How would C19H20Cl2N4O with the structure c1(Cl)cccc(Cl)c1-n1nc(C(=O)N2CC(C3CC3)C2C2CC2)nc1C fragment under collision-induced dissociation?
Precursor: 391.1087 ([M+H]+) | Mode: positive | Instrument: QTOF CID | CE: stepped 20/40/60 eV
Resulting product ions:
**large, over 30%** 184.9679, 253.9894, 283.0152
**medium, 5 to 30%** 132.9615, 144.9617, 172.9677, 212.9629, 271.0157, 272.0023, 391.1097
**small, up to 5%** 77.0394, 79.0552, 91.0550, 93.0706, 121.1021
CCS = 191.1
